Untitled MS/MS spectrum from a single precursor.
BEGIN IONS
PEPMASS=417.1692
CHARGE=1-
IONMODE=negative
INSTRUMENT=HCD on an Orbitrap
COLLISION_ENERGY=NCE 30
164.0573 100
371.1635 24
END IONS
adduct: [M+HCOO]-
neutral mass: 372.1710
neutral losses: CH2O2 (formic acid from the adduct) to 371.1635
formula: C18H21FN6O2
rdbe: 11
smiles: Cn1ncc2c(=O)[nH]c(NCC(c3ccc(F)cc3)N3CCOCC3)nc21
